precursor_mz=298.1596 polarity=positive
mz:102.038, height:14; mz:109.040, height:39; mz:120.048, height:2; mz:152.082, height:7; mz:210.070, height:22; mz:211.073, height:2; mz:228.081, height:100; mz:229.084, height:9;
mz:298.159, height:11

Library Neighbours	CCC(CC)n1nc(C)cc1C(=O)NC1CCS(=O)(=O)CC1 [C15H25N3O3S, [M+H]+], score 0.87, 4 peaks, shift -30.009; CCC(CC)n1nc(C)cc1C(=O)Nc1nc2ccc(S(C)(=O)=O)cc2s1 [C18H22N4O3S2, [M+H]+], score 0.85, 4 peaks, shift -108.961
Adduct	[M+H]+
Candidate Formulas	C12H28NO3PS (-1.4 ppm), C14H23N3O2S (+4.1 ppm), C9H24ClN7S (+7.0 ppm), C11H27N3O2S2 (-7.2 ppm), C15H24NO3P (+9.9 ppm); 23 CHNOPSFCl formulas within 10 ppm
Formula	C14H23N3O2S
Rdbe	5
Smiles	CCC(CC)n1nc(C)cc1C(=O)N1CC[S+]([O-])CC1
Instrument	Bruker timsTOF Pro 2
Collision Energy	20 eV
Ccs	167.7
